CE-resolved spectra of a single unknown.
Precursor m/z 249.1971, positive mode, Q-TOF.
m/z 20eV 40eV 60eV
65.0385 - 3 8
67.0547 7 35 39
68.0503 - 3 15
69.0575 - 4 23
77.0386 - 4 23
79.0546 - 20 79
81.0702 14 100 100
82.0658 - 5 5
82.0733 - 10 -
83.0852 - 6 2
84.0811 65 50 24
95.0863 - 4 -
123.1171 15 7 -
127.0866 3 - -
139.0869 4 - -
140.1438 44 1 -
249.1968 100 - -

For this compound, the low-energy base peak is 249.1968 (C15H25N2O+) and the high-energy base peak is 81.0702 (C6H9+).
ADDUCT: [M+H-H2O]+
FRAGMENTS: 140.1438 C9H18N+, 123.1171 C9H15+, 84.0811 C5H10N+, 81.0702 C6H9+, 79.0546 C6H7+, 77.0386 C6H5+, 69.0575 C4H7N+, 68.0503 C4H6N+
FORMULA: C15H26N2O2
SMILES: O=C(NCC(O)C1CC1)NC1CC1C1CCCCC1
NAME: 3-(2-cyclohexylcyclopropyl)-1-(2-cyclopropyl-2-hydroxyethyl)urea
